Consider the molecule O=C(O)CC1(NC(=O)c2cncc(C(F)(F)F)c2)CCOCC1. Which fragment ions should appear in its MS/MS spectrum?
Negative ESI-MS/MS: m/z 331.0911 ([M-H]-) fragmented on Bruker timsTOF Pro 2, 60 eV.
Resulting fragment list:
99.004 14
119.011 3
146.022 100
CCS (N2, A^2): 181.8
